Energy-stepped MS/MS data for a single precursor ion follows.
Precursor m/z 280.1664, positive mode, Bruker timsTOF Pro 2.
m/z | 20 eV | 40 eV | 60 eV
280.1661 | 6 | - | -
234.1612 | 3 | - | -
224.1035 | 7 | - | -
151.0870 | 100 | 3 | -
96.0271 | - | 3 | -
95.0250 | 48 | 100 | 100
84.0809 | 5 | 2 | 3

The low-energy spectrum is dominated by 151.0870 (C8H11N2O+), the high-energy spectrum by 95.0250 (C4H3N2O+).
Adduct: [M+H]+
Fragments: 151.0870 C8H11N2O+; 95.0250 C4H3N2O+
Formula: C14H21N3O3
Smiles: CC(C)(C)n1cc(C(=O)N2CCCCC2C(=O)O)cn1
